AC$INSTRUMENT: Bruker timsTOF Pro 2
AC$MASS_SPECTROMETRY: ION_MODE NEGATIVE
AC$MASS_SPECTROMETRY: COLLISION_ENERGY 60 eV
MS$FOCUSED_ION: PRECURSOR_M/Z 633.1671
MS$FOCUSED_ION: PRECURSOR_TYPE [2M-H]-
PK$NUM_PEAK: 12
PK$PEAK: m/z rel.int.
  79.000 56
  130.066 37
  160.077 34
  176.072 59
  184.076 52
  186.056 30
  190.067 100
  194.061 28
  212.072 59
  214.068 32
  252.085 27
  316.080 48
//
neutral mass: 317.0875
formula: C14H14F3NO4
fragments: 316.080 C14H13F3NO4-; 184.076 C12H10NO-; 160.077 C10H10NO-; 130.066 C9H8N-; 79.000 C2HF2O-
rdbe: 7
smiles: O=C(O)C1Cc2ccccc2CN1C(=O)COCC(F)(F)F
